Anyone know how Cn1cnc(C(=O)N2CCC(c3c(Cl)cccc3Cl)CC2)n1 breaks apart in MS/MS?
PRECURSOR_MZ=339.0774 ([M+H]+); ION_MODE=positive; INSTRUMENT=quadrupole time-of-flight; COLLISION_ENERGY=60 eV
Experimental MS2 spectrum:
(83.024 174)
(110.035 1000) <C4H4N3O+>
(115.054 45) <C9H7+>
(128.062 31) <C10H8+>
(142.078 34) <C11H10+>
(143.086 57) <C11H11+>
(150.023 28) <C9H7Cl+>
(158.976 45) <C7H5Cl2+>
Ion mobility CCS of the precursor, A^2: 175.8
